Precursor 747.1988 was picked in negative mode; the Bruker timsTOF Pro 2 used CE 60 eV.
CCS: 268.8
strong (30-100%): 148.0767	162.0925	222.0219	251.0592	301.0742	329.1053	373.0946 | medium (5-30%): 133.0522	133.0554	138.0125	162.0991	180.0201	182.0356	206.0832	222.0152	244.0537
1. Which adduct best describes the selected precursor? [2M-H]-
2. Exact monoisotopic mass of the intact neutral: 374.1033
3. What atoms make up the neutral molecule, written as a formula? C19H19ClN2O4
4. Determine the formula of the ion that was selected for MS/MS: C38H37Cl2N4O8-
5. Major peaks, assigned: 329.1053 C18H18ClN2O2-, 301.0742 C16H14ClN2O2-, 251.0592 C12H12ClN2O2-, 206.0832 C11H12NO3-, 162.0925 C10H12NO-, 148.0767 C9H10NO-, 138.0125 C7H5ClN-
6. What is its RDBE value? 11
7. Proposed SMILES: CCN(CC(=O)NCc1ccc(Cl)cc1)C(=O)c1ccc(C(=O)O)cc1
8. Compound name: 4-[({[(4-chlorophenyl)methyl]carbamoyl}methyl)(ethyl)carbamoyl]benzoic acid
